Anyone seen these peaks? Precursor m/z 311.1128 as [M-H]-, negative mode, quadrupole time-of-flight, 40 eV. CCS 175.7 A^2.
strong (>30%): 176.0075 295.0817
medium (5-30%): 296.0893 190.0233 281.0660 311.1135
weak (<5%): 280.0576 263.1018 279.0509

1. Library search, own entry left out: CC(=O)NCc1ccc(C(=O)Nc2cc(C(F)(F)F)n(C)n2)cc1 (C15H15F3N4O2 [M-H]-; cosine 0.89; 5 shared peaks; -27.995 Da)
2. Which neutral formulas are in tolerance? C14H15F3N4O (+0.9 ppm), C12H20F3N2O2P (-4.4 ppm), C19H20O2S (+5.4 ppm), C9H16N10OS (-9.1 ppm), C11H19F3N4OS (-9.9 ppm); 44 CHNOPSFCl formulas within 10 ppm
3. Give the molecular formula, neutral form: C14H15F3N4O
4. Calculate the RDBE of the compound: 8
5. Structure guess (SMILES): CN(C)c1cccc(C(=O)Nc2cc(C(F)(F)F)n(C)n2)c1
